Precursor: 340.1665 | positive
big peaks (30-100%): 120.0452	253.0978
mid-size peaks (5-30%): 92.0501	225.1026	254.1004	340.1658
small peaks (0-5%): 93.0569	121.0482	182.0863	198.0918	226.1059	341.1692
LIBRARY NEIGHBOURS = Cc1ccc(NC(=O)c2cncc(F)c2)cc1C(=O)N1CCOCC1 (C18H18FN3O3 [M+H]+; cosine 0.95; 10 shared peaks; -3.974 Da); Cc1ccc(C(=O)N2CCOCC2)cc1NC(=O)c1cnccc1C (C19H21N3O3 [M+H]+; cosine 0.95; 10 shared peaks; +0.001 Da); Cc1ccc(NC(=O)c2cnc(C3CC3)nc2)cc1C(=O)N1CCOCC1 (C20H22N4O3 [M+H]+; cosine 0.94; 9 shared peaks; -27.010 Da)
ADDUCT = [M+H]+
FORMULA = C19H21N3O3
SMILES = Cc1cncc(C(=O)Nc2cc(C(=O)N3CCOCC3)ccc2C)c1
INSTRUMENT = Bruker timsTOF Pro 2
COLLISION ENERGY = stepped 20/40/60 eV
CCS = 183.2
